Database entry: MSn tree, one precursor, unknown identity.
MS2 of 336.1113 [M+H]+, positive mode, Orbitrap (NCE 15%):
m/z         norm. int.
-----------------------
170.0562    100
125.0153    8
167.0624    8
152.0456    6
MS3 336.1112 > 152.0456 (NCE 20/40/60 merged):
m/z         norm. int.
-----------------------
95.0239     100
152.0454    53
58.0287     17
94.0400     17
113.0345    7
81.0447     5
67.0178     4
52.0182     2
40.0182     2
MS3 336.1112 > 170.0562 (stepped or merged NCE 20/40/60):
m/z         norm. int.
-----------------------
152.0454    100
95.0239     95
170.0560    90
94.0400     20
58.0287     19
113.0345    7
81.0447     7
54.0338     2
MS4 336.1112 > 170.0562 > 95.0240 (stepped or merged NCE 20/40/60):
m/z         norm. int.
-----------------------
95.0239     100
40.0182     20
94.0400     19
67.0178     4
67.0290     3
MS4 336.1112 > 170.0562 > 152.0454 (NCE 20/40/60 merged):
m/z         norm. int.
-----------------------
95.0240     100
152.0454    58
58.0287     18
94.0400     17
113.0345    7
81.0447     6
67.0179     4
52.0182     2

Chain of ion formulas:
C16H19ClN3O3+ -(C10H13ClO)-> C6H6N3O2+
C16H19ClN3O3+ -(C10H11Cl)-> C6H8N3O3+ -(C2H5NO2)-> C4H3N2O+
C16H19ClN3O3+ -(C10H11Cl)-> C6H8N3O3+ -(H2O)-> C6H6N3O2+
Neutral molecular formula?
C16H18ClN3O3
Best-matching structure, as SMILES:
CC(C)(Cc1ccccc1Cl)NC(=O)Cn1ccc(C(=O)O)n1
